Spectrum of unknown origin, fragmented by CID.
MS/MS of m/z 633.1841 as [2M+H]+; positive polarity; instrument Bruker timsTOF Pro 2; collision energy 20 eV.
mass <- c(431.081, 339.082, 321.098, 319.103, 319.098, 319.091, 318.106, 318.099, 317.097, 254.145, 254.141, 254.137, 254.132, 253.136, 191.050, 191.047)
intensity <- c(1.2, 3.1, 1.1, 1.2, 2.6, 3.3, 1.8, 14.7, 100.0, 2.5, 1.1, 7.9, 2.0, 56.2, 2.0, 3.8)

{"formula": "C13H17FN2O4S", "smiles": "c1(F)ccc(CS(=O)(=O)N2CC(OC)CC2C(N)=O)cc1"}
